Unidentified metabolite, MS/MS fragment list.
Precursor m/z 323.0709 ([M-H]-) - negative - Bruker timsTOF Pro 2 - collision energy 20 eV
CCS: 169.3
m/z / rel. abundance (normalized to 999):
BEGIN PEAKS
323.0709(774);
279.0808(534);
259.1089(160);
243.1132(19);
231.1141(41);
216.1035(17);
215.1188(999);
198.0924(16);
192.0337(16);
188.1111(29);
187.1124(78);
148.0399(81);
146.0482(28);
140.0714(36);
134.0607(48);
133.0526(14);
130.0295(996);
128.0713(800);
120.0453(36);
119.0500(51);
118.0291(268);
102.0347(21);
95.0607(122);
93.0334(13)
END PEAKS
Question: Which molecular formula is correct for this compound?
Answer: C14H16N2O5S
Question: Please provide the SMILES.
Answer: c1ccc2c(CS(=O)(=O)N3CC(C)C(C(=O)O)C3)noc2c1
